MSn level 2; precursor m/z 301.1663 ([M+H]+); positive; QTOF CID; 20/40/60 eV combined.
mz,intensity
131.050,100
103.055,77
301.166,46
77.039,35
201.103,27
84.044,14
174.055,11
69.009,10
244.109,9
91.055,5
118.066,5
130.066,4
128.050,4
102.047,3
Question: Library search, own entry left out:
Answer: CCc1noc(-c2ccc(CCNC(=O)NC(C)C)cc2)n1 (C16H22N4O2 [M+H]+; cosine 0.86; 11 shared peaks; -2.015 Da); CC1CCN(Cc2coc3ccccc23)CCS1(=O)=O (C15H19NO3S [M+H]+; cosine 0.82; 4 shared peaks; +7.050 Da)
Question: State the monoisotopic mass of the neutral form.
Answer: 300.1586
Question: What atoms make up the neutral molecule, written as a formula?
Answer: C16H20N4O2
Question: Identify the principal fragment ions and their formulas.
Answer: 131.050 C9H7O+, 103.055 C8H7+, 77.039 C6H5+
Question: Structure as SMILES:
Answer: CCc1noc(-c2ccc(CCNC(=O)N3CCC3)cc2)n1
Question: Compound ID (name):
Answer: N-{2-[4-(3-ethyl-1,2,4-oxadiazol-5-yl)phenyl]ethyl}azetidine-1-carboxamide
